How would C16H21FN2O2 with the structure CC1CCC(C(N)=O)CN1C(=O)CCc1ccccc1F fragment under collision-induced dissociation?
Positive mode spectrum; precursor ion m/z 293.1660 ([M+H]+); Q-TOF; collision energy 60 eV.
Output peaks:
77.039 45
81.070 14
98.097 65
103.055 100
109.045 54
114.091 11
123.061 36
126.092 13
